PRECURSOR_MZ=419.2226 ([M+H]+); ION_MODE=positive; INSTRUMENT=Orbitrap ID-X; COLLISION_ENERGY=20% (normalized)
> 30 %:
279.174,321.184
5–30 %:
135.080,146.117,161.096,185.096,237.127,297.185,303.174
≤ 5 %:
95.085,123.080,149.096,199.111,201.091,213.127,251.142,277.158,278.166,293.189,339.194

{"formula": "C24H31FO5", "name": "Fluorometholone acetate", "smiles": "CC(=O)OC1(C(C)=O)CCC2C3CC(C)C4=CC(=O)C=CC4(C)C3(F)C(O)CC21C"}
